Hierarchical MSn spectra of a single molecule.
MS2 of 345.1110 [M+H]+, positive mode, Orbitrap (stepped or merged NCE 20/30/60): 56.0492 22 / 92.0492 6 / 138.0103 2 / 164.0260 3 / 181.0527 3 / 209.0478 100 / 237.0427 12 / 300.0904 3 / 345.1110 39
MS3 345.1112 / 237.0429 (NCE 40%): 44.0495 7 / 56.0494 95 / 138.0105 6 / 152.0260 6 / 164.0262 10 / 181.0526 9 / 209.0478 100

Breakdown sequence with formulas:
C17H18ClN4O2+, minus C6H8N2 gives C11H10ClN2O2+
Which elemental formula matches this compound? C17H17ClN4O2. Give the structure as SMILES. O=C(CN1CCN(c2cccc(Cl)c2)C1=O)NCc1cccnc1.
